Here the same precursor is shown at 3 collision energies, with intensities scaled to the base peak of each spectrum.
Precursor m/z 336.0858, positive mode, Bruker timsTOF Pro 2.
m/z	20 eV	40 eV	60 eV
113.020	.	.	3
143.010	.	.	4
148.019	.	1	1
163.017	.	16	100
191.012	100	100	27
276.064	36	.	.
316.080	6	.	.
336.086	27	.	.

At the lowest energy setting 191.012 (C8H3F4O+) is the base peak; at the highest, 163.017 (C7H3F4+) is.
{"adduct": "[M+H]+", "fragments": "276.064 C12H10F4NO2+, 191.012 C8H3F4O+, 163.017 C7H3F4+", "formula": "C14H13F4NO4", "name": "methyl 4-[4-fluoro-2-(trifluoromethyl)benzoyl]morpholine-2-carboxylate", "smiles": "COC(=O)C1CN(C(=O)c2ccc(F)cc2C(F)(F)F)CCO1"}
